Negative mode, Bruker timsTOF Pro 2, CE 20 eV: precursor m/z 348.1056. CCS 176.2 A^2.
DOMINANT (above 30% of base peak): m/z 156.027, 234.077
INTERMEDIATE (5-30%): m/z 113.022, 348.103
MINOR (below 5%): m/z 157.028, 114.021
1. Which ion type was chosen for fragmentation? [M-H]-
2. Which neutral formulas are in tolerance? C18H17F2NO4 (+0.9 ppm), C10H24FN3O5S2 (-3.6 ppm), C15H21F2NO4S (-8.8 ppm); 82 CHNOPSFCl formulas within 10 ppm
3. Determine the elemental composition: C18H17F2NO4
4. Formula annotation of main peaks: 234.077 C12H12NO4-, 156.027 C7H4F2NO-, 113.022 C6H3F2-
5. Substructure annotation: ester, amide, phenol, methoxy, benzene ring, aryl fluoride
6. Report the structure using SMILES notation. COC(=O)C(CNC(=O)c1c(F)cccc1F)Cc1ccc(O)cc1
